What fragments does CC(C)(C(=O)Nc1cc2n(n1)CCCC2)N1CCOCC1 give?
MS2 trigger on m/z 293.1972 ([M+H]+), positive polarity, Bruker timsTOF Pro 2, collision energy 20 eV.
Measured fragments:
MAJOR: 128.1077 [C7H14NO+], 293.1981 [C15H25N4O2+]
MODERATE: 166.0982 [C8H12N3O+], 178.1348 [C10H16N3+], 206.1295 [C11H16N3O+], 138.1033 [C7H12N3+]
Ion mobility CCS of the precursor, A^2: 171.3
